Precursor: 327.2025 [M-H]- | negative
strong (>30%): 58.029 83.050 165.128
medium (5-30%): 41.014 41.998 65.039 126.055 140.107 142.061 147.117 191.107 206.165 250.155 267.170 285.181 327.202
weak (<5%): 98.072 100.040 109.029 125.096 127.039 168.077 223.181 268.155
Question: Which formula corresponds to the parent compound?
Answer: C15H28N4O4
Question: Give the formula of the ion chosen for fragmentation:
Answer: C15H27N4O4-
Question: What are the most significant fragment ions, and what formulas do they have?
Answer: 206.165 C12H20N3-; 165.128 C11H17O-; 140.107 C8H14NO-; 83.050 C5H7O-; 58.029 C2H4NO-
Question: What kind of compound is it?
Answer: Organic acids and derivatives > Carboxylic acids and derivatives > Amino acids, peptides, and analogues
Question: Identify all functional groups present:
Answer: carboxylic acid; amide; alcohol; guanidine
Question: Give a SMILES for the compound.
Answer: CCC(CC)C(NC(C)=O)C1C(N=C(N)N)CC(C(=O)O)C1O
Question: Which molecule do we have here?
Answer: Peramivir
Question: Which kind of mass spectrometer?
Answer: Orbitrap ID-X
Question: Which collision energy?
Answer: NCE 30%
